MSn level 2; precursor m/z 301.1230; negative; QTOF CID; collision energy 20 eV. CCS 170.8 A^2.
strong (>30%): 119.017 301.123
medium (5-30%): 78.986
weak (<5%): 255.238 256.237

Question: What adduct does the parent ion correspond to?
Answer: [M-H]-
Question: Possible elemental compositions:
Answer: C13H22N2O4S (+0.8 ppm), C8H23ClN6O2S (+3.7 ppm), C9H22N2O9 (-7.5 ppm); 42 CHNOPSFCl formulas within 10 ppm
Question: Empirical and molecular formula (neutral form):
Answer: C13H22N2O4S
Question: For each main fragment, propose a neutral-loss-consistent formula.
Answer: 119.017 C4H7O2S-, 78.986 CH3O2S-
Question: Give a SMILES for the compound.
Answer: C1COCCN1C1(CNC(=O)C2(S(C)(=O)=O)CC2)CC1
Question: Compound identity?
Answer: 1-methanesulfonyl-N-{[1-(morpholin-4-yl)cyclopropyl]methyl}cyclopropane-1-carboxamide
